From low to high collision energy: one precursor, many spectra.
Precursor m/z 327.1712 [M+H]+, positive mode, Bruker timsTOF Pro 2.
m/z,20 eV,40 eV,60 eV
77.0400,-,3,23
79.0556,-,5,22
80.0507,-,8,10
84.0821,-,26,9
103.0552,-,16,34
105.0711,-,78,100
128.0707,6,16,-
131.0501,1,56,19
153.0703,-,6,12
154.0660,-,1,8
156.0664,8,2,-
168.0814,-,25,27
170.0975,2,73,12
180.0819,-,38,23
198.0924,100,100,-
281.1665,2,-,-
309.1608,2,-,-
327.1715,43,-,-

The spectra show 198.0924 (C13H12NO+) as the strongest signal at low energy, with 105.0711 (C8H9+) taking its place at high energy.
1. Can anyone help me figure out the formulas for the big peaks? 198.0924 C13H12NO+; 180.0819 C13H10N+; 170.0975 C12H12N+; 168.0814 C12H10N+; 153.0703 C12H9+; 128.0707 C6H10NO2+; 105.0711 C8H9+; 103.0552 C8H7+
2. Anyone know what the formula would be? C19H22N2O3
3. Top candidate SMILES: CC1(C(=O)O)CCN(C(=O)c2cccn2CCc2ccccc2)C1
